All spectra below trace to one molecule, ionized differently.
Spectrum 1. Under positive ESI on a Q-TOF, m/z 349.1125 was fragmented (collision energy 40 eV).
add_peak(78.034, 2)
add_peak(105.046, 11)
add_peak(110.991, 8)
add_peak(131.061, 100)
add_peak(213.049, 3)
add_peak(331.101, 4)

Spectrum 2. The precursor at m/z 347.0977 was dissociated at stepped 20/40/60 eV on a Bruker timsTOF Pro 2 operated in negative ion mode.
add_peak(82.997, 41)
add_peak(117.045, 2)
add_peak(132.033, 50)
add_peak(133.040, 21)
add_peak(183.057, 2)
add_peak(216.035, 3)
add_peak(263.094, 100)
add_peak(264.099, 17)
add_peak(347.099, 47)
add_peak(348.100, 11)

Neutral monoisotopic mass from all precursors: 348.1052 from 349.1125 as [M+H]+, 348.1050 from 347.0977 as [M-H]-.
Question: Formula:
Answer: C19H16N4OS
Question: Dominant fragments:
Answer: from the [M-H]- precursor, 263.094 C15H11N4O-; 132.033 C7H4N2O-; 82.997 C4H3S-
Question: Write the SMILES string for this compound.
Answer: n1c(CNc2ccccc2NC(=O)c2cccs2)cn2ccccc12
